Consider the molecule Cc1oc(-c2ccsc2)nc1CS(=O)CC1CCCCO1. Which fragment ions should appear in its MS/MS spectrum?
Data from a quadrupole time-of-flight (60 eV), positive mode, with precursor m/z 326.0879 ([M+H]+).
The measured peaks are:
+ (below 5%) | 82.995
++ (5-30%) | 112.002 178.033
+++ (above 30% of base peak) | 110.006
